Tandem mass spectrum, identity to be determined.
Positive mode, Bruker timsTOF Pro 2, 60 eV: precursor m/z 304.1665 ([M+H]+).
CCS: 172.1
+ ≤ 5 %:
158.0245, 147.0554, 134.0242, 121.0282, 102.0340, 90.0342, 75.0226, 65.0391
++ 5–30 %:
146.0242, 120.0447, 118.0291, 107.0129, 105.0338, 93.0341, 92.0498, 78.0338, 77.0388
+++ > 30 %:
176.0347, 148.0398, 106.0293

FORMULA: C16H21N3O3
SMILES: C(=O)(c1cccc2c1OCC(=O)N2)N1CCN(C)CC1CC
